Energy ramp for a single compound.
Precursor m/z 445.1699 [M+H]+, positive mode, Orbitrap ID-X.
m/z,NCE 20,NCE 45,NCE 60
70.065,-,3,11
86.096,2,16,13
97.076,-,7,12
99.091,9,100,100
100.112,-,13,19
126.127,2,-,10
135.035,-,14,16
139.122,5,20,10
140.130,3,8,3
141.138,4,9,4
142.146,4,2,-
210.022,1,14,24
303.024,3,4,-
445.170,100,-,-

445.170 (C22H26FN4O3S+) rules the low-energy spectrum, and 99.091 (C5H11N2+) rules the high-energy one.
Question: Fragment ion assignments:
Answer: 139.122 C8H15N2+, 135.035 C7H4FN2+, 126.127 C8H16N+, 100.112 C6H14N+, 99.091 C5H11N2+, 97.076 C5H9N2+, 86.096 C5H12N+, 70.065 C4H8N+
Question: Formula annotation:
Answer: C22H25FN4O3S
Question: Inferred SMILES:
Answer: CCCCN1CCN(S(=O)(=O)c2ccccc2-c2nc(-c3ccc(F)cc3)no2)CC1
Question: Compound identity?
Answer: 1-BUTYL-4-{2-[3-(4-FLUOROPHENYL)-1,2,4-OXADIAZOL-5-YL]BENZENESULFONYL}PIPERAZINE
